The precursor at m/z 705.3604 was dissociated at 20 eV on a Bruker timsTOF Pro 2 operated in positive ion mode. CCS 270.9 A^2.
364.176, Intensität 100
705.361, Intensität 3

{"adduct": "[2M+Na]+", "formula": "C18H23N5O2"}
